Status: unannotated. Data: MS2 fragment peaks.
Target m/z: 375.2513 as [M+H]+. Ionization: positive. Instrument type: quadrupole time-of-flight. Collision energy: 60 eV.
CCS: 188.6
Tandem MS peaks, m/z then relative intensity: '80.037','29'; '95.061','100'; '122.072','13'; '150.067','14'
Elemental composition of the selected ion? C19H31N6O2+
Write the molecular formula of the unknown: C19H30N6O2
Top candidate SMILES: CN1CCN(C(=O)CC2CCN(C(=O)c3cnc(N(C)C)cn3)CC2)CC1
